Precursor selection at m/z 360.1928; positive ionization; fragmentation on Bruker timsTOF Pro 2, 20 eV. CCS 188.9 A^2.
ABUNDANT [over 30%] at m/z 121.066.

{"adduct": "[M+H]+", "neutral_mass": "359.1845", "formula": "C19H25N3O4", "fragments": "121.066 C8H9O+", "smiles": "COc1ccc(COCC(=O)NC2CC(Cn3cccn3)CC2O)cc1"}
